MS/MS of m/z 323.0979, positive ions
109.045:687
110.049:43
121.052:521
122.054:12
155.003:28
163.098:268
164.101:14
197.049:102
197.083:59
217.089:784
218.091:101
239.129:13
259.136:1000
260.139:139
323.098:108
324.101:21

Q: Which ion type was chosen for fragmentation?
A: [M+H]+
Q: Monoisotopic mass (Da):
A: 322.0900
Q: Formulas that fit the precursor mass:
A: C14H15FN4O2S (+2.0 ppm), C14H18N4OS2 (-4.9 ppm), C16H16ClFN2O2 (+6.8 ppm), C12H19ClN2O6 (-7.9 ppm), C16H18O5S (+9.7 ppm); 72 CHNOPSFCl formulas within 10 ppm
Q: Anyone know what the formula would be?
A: C14H15FN4O2S
Q: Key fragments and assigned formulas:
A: 197.049 C7H9N4OS+, 109.045 C7H6F+
Q: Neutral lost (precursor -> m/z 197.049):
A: C7H7FO
Q: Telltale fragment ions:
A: 109.045 = fluorobenzyl
Q: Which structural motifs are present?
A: nitrile; sulfonamide; benzene ring; pyrazole; aryl fluoride
Q: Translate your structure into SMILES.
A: CC(C)n1cc(C#N)c(NS(=O)(=O)Cc2ccccc2F)n1
Q: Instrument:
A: Bruker timsTOF Pro 2
Q: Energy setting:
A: 20 eV
Q: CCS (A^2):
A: 166.9
